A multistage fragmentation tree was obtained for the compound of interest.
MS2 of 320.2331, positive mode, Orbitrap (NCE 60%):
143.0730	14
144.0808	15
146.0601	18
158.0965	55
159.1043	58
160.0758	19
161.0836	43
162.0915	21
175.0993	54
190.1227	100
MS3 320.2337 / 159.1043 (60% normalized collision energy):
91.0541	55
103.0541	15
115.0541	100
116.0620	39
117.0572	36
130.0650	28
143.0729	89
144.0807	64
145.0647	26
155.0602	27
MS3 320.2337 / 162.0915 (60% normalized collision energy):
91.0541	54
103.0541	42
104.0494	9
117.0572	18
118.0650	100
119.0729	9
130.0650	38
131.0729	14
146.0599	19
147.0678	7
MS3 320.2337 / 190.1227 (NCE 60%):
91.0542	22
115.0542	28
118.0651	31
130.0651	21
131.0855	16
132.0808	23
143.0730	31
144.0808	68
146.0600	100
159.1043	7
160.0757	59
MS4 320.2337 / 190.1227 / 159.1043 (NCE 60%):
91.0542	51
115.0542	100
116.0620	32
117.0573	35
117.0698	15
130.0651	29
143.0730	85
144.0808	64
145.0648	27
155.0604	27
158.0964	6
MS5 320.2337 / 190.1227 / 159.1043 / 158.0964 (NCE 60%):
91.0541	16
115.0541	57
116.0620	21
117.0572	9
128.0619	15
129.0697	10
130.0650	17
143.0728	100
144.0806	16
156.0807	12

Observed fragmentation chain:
C18H30N3O2+, minus C7H17N2O2 gives C11H13N+
C18H30N3O2+, minus C8H18N2O gives C10H12NO+
C18H30N3O2+, minus C6H14N2O gives C12H16NO+, minus CH3O gives C11H13N+, minus H gives C11H12N+
{"adduct": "[M+H]+", "formula": "C18H29N3O2", "smiles": "COc1c(N)ccc2c1CCCC(N1CCN(CCO)CC1)C2"}
